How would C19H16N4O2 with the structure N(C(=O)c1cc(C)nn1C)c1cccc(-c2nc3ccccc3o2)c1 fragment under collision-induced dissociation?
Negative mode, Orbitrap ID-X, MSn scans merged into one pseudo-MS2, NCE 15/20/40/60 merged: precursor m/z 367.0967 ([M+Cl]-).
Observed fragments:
intense	331.1195 [C19H15N4O2-] 54.0347
moderate	95.0616 [C5H7N2-] 235.0514 [C14H7N2O2-]
faint	41.9984 [CNO-]
